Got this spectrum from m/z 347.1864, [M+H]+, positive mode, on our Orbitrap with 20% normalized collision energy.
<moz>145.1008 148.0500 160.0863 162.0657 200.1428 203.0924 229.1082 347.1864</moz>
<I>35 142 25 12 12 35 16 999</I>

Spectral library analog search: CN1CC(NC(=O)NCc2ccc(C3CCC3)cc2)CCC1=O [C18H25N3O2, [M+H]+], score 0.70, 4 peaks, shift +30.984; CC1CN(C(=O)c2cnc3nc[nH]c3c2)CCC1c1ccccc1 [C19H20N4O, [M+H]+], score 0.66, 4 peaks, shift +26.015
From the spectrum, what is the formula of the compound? C21H22N4O
Identify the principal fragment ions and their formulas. 203.0924 C10H11N4O+, 148.0500 C7H6N3O+, 145.1008 C11H13+
Best-matching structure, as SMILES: C1(N(C(=O)c2cnc3nccn3c2)C2CC2)CC(c2ccccc2C)C1
